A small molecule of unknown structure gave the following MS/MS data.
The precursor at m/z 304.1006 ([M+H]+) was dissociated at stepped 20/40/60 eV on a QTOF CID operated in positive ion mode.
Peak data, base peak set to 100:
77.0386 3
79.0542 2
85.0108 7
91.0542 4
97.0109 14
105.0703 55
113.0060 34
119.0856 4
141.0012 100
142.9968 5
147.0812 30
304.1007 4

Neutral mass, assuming [M+H]+: 304.1006 - 1.0073 = 303.0933 Da.
Tolerance 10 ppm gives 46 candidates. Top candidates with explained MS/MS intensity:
C16H17NO3S +1.3 ppm, 98%
C13H18FNO4S -2.4 ppm, 100%
C10H18N5O2PS +4.8 ppm, 100%
Parsimony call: C16H17NO3S (+1.3 ppm, RDBE 9) beats C13H18FNO4S, which covers the fragments equally but needs more heteroatom kinds.
Fragment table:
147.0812 C10H11O+, loss of C6H7NO2S
141.0012 C6H5O2S+, loss of C10H13NO
113.0060 C5H5OS+, loss of C11H13NO2
105.0703 C8H9+, loss of C8H9NO3S
97.0109 C5H5S+, loss of C11H13NO3
91.0542 C7H7+, loss of C9H11NO3S; benzyl/tropylium
85.0108 C4H5S+, loss of C12H13NO3
For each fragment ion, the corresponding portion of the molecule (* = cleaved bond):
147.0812 *C(=O)CC(C)c1ccccc1
141.0012 *Cc1ccc(C(=O)O)s1
113.0060 *C(=O)c1ccc(*)s1
105.0703 *C(C)c1ccccc1
This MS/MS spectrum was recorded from CC(CC(=O)NCc1ccc(C(=O)O)s1)c1ccccc1, which has the formula C16H17NO3S.
